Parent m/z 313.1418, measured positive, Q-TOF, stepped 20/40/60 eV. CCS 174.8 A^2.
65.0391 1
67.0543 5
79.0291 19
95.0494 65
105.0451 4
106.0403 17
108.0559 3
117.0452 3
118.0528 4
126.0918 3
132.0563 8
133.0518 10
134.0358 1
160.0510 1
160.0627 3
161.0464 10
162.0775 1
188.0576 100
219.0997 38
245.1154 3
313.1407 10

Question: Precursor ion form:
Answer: [M+H]+
Question: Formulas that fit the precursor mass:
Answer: C12H25FN2O2S2 (+1.2 ppm), C15H16N6O2 (+3.4 ppm), C17H25ClOS (+9.8 ppm); 42 CHNOPSFCl formulas within 10 ppm
Question: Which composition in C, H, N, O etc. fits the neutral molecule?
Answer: C15H16N6O2
Question: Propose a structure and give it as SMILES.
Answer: CC(c1ccco1)N(C)C(=O)Nc1cnn(-c2ncccn2)c1
